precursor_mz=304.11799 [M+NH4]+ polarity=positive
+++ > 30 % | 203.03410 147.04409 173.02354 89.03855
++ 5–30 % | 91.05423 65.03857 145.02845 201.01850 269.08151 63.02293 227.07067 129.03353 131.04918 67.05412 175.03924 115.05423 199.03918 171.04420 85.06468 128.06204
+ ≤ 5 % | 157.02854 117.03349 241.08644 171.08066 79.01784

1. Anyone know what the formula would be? C16H14O5
2. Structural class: Furanocoumarins
3. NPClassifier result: Shikimates and Phenylpropanoids; Coumarins
4. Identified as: Heraclenin
5. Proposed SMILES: CC1(C)OC1COc1c2occc2cc2ccc(=O)oc12
6. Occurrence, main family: Apiaceae
7. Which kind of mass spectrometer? Orbitrap ID-X, MSn scans merged into one pseudo-MS2
8. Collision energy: NCE 20/30/40/60 merged
